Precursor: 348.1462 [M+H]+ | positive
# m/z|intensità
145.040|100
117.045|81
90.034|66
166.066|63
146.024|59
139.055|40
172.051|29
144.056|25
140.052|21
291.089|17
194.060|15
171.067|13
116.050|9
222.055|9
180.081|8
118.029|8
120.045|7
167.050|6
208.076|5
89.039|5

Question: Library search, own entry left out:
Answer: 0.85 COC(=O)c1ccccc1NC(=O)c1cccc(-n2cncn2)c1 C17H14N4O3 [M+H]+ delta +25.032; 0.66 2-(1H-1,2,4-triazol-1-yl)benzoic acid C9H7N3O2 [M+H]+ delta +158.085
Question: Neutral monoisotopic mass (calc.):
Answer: 347.1382
Question: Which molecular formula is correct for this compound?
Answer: C19H17N5O2
Question: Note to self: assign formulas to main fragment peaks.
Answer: 291.089 C16H11N4O2+; 172.051 C9H6N3O+; 166.066 C12H8N+; 146.024 C8H4NO2+; 145.040 C8H5N2O+; 144.056 C8H6N3+; 117.045 C7H5N2+; 90.034 C6H4N+
Question: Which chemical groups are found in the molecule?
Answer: amide; benzene ring
Question: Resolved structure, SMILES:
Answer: O=C(Nc1ccccc1C(=O)NC1CC1)c1ccc(-n2cncn2)cc1
Question: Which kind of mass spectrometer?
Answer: Bruker timsTOF Pro 2
Question: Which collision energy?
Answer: 60 eV
Question: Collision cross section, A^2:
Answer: 199.6
